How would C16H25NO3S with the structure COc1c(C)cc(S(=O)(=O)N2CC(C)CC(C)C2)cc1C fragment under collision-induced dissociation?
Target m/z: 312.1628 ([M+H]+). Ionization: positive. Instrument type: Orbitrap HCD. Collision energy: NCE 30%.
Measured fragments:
79.054	3	C6H7+
98.096	7	C6H12N+
105.070	20	C8H9+
107.085	7	C8H11+
112.112	55	C7H14N+
113.120	6	C7H15N+
117.070	2	C9H9+
123.080	9	C8H11O+
135.081	3	C9H11O+
151.075	20
153.091	19
199.042	100	C9H11O3S+
312.163	16	C16H26NO3S+
